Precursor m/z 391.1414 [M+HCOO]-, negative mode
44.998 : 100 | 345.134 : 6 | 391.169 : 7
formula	C20H18N4O2
rdbe	14
groups	amide; benzene ring; indole
smiles	Cn1cc(CC(=O)NCc2nc(-c3ccccc3)no2)c2ccccc21
instrument	Orbitrap ID-X
collision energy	merged NCE 15/20/60
